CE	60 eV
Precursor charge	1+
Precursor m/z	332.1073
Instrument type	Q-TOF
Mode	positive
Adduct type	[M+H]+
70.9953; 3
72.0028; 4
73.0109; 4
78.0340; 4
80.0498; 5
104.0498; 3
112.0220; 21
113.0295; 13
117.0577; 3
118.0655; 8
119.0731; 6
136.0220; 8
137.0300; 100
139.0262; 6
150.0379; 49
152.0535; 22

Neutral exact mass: 331.0991. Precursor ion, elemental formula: C16H18N3O3S+. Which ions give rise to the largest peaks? 152.0535 C8H10NS+, 150.0379 C8H8NS+, 137.0300 C7H7NS+, 113.0295 C5H7NS+, 112.0220 C5H6NS+. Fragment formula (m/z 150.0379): C8H8NS+. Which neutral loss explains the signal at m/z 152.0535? C8H8N2O3. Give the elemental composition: C16H17N3O3S. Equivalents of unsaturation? 10. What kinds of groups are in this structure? carboxylic acid; amide; pyridine; thiazole. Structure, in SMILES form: Cc1csc(C(NC(=O)c2ccc(C(=O)O)c(C)n2)C2CC2)n1.
